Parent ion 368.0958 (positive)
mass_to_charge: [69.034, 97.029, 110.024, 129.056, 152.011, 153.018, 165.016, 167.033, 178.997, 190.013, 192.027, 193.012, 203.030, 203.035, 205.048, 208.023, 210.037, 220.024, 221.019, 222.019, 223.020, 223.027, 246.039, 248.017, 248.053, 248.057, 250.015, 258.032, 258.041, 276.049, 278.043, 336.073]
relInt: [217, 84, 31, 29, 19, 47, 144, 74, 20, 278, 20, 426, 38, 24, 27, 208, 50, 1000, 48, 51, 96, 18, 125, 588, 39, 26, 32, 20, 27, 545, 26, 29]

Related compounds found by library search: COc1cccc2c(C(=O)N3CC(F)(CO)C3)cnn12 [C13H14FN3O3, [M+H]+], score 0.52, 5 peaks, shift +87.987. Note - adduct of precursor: [M+H]+. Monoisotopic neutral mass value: 367.0890. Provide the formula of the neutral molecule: C17H18FNO5S. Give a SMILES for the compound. COCc1c(C(=O)NC2(C(=O)OC)CCOC2)sc2cccc(F)c12. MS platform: Bruker timsTOF Pro 2. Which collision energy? 40 eV. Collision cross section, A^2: 178.2.
